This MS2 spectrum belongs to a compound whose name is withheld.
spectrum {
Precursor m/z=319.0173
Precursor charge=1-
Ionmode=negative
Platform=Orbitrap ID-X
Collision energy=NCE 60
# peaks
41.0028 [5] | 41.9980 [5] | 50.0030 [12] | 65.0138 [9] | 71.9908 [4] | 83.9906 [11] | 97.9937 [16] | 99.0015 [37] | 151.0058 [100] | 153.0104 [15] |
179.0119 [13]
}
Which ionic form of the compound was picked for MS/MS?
[M-H]-
Formula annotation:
C12H9ClN6OS
Which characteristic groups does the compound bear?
amide, benzene ring, thiazole, aryl chloride
Which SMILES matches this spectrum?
O=C(Cn1nnnc1-c1ccc(Cl)cc1)Nc1nccs1
